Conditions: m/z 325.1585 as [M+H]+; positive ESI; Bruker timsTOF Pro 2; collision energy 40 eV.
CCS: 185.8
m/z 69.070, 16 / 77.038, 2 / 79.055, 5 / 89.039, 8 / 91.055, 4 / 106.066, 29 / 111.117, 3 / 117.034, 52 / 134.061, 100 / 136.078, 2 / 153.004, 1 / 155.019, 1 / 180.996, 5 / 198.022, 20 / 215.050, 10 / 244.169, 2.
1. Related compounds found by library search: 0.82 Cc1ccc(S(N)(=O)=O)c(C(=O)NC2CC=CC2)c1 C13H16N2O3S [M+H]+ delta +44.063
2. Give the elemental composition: C16H24N2O3S
3. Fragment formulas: 198.022 C8H8NO3S+, 180.996 C8H5O3S+, 134.061 C8H8NO+, 117.034 C8H5O+, 106.066 C7H8N+, 89.039 C7H5+, 79.055 C6H7+, 69.070 C5H9+
4. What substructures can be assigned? amide; sulfonamide; benzene ring
5. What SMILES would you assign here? Cc1ccc(S(N)(=O)=O)c(C(=O)NC2CCC(C)(C)CC2)c1
